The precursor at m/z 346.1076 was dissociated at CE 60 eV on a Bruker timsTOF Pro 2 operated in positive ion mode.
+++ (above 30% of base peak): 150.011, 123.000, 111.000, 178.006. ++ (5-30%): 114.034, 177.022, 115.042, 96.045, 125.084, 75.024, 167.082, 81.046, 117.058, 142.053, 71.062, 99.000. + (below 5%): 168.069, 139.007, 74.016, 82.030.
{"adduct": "[M+H]+", "neutral_mass": "345.0993", "formula": "C16H16ClN5O2", "groups": "amide, benzene ring, aryl chloride", "smiles": "CCCc1ncc(CNC(=O)c2cn(-c3ccccc3Cl)nn2)o1"}
